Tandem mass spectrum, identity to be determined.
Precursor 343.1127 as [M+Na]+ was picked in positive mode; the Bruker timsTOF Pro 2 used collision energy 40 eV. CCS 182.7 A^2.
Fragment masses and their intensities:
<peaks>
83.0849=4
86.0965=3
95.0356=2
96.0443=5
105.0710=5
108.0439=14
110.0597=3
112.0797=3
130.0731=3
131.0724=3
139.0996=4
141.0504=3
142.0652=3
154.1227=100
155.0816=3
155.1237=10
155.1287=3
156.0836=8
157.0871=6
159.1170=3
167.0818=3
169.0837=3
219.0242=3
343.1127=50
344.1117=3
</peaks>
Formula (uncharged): C13H24N2O3S2. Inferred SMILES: CC1(C(=O)NCCS(=O)(=O)N2CCSCC2)CCCC1.
